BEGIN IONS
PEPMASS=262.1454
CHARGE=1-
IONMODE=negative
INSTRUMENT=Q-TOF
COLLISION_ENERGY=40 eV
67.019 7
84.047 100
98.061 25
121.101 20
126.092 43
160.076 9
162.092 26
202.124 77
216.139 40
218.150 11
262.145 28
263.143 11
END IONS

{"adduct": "[M-H]-", "neutral_losses": "CH2O2 (formic acid (or H2O + CO)) to 216.139", "formula": "C15H21NO3", "groups": "carboxylic acid; amide; piperidine", "smiles": "O=C(O)C1CC1C(=O)N1CCCC2(CC=CCC2)C1", "name": "2-{2-azaspiro[5.5]undec-8-ene-2-carbonyl}cyclopropane-1-carboxylic acid"}
